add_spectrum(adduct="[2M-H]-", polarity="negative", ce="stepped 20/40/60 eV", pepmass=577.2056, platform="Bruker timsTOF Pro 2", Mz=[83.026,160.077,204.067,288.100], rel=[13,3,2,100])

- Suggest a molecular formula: C14H15N3O4
- Annotate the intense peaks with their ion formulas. 288.100 C14H14N3O4-, 160.077 C10H10NO-, 83.026 C3H3N2O-
- What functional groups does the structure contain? carboxylic acid, amide, benzene ring
- SMILES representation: CCC(NC(=O)c1cccc(C(=O)O)c1)c1noc(C)n1
